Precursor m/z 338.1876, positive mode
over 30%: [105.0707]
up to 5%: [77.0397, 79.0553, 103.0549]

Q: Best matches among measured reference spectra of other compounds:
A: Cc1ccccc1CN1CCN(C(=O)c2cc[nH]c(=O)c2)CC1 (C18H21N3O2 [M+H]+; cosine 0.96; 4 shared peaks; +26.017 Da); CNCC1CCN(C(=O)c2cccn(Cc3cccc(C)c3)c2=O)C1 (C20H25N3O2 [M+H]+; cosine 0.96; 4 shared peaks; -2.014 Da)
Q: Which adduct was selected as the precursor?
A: [M+H]+
Q: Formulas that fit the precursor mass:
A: C14H29Cl2N5 (+1.0 ppm), C20H23N3O2 (+3.8 ppm), C17H27ClF3N (+5.7 ppm), C13H20FN9O (+8.4 ppm), C13H28FN5S2 (+9.8 ppm); 28 CHNOPSFCl formulas within 10 ppm
Q: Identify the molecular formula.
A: C20H23N3O2
Q: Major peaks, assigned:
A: 105.0707 C8H9+, 103.0549 C8H7+, 79.0553 C6H7+, 77.0397 C6H5+
Q: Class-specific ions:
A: 77.0397 = phenyl
Q: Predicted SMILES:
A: Cc1ccc(CN2C(=O)CCC2C(=O)NC(C)c2ccccn2)cc1
Q: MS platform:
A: Bruker timsTOF Pro 2
Q: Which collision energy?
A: 40 eV
